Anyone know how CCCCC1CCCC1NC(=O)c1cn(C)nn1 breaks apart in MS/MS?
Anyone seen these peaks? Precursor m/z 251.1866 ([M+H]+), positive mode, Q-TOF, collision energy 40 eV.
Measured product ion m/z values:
strong (>30%): 82.0298 [C4H4NO+] 110.0360 [C4H4N3O+]
medium (5-30%): 68.0141 [C3H2NO+] 69.0713 [C5H9+] 79.0556 [C6H7+] 81.0710 [C6H9+] 83.0872 [C6H11+] 84.0454 [C4H6NO+] 94.0670 [C6H8N+] 99.0557 108.0821 [C7H10N+] 109.0767 110.0847 122.0982 [C8H12N+] 127.0620 [C4H7N4O+]
weak (<5%): 152.1437 [C10H18N+]
Collision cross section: 164.4
